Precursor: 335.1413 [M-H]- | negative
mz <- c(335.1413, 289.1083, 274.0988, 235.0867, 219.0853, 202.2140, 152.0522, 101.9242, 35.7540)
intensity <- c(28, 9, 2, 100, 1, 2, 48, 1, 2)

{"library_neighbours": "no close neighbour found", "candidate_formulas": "C17H21FN2O4 (+0.1 ppm), C13H26ClN4O2P (+1.1 ppm), C16H26ClFO4 (-5.3 ppm), C11H23F3N2O6 (-6.7 ppm); 52 CHNOPSFCl formulas within 10 ppm", "formula": "C17H21FN2O4", "rdbe": "8", "smiles": "CCOC(=O)CCN(C(=O)c1cc(NC(C)=O)ccc1F)C1CC1", "instrument": "Bruker timsTOF Pro 2", "collision_energy": "20 eV", "ccs": "187.7"}
